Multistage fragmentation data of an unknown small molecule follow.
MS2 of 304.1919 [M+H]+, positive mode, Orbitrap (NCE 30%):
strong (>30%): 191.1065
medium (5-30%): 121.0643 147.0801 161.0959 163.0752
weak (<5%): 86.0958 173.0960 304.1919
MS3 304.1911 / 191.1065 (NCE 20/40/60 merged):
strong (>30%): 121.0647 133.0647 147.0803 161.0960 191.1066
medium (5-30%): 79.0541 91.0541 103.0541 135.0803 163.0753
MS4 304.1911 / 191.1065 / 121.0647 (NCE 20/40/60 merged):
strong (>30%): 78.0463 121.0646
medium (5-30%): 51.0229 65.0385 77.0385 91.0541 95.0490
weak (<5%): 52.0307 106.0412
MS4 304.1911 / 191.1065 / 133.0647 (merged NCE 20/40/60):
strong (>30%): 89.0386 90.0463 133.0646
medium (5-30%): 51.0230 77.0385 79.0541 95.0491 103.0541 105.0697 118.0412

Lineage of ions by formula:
C18H26NO3+, minus C6H11NO gives C12H15O2+, minus C4H6O gives C8H9O+
C18H26NO3+, minus C6H11NO gives C12H15O2+, minus C3H6O gives C9H9O+
Q: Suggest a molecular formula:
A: C18H25NO3
Q: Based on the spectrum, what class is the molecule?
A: Benzenoids / Benzene and substituted derivatives
Q: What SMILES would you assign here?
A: COc1ccc(C2(C(=O)N3CCCCC3)CCOCC2)cc1
